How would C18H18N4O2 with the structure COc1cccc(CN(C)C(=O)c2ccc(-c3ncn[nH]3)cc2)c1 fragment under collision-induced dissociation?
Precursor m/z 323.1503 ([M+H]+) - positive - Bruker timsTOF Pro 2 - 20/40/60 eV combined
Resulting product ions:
big peaks (over 30%): [121.065 [C8H9O+],323.150 [C18H19N4O2+]]
mid-size peaks (5 to 30%): [77.040 [C6H5+],78.047 [C6H6+],91.055 [C7H7+],144.056 [C8H6N3+],172.051 [C9H6N3O+],185.083 [C10H9N4+]]
Ion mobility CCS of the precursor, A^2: 182.0
